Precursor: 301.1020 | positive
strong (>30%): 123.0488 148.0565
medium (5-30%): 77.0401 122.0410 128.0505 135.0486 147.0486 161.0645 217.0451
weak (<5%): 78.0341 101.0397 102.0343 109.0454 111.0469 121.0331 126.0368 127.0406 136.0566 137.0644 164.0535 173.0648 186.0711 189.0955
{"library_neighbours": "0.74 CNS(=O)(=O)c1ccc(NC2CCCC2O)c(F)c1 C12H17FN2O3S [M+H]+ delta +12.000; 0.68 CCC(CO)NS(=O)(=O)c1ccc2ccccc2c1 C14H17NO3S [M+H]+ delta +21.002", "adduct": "[M+H]+", "candidate_formulas": "C13H17FN2O3S (+1.1 ppm), C11H19F3N2S2 (+1.8 ppm), C10H18F2N2O4S (-2.7 ppm), C12H20Cl2F2N2 (-8.1 ppm); 48 CHNOPSFCl formulas within 10 ppm", "formula": "C13H17FN2O3S", "fragments": "217.0451 C8H10FN2O2S+, 148.0565 C9H7FN+, 136.0566 C8H7FN+, 122.0410 C7H5FN+", "smiles": "CNS(=O)(=O)c1ccc(N2CC3CCC(C2)O3)c(F)c1", "instrument": "Bruker timsTOF Pro 2", "collision_energy": "60 eV", "ccs": "167.6"}
